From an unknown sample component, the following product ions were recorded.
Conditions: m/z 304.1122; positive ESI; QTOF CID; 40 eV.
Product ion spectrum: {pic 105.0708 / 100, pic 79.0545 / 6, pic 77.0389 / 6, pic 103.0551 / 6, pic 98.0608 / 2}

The [M+H]+ assignment implies a neutral mass of 304.1122 - 1.0073 = 303.1049 Da.
Accurate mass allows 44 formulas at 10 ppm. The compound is C15H17N3O2S (+2.6 ppm, 9 rings plus double bonds).
Product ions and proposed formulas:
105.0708 C8H9+, loss of C7H9N3O2S
103.0551 C8H7+, loss of C7H11N3O2S
79.0545 C6H7+, loss of C9H11N3O2S
77.0389 C6H5+, loss of C9H13N3O2S; phenyl
Q: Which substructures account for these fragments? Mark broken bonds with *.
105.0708 *Cc1cccc(C)c1
103.0551 *Cc1cccc(C)c1
79.0545 *c1cccc(*)c1
77.0389 *c1cccc(*)c1
Note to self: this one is Cc1cccc(CSc2nnc(CN3CCCC3=O)o2)c1, C15H17N3O2S.
